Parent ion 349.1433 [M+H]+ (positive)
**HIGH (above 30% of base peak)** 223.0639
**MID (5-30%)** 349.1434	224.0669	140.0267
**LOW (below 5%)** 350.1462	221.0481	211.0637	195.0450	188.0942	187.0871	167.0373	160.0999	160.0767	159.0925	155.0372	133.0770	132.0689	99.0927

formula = C17H21ClN4O2
fragments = 223.0639 C11H12ClN2O+, 187.0871 C11H11N2O+, 140.0267 C7H7ClN+
groups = lactam; aniline nitrogen; benzene ring; aryl chloride
smiles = CC(C)Cc1noc(CNc2cc(N3CCCC3=O)ccc2Cl)n1
instrument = Bruker timsTOF Pro 2
collision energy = stepped 20/40/60 eV
ccs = 255.2
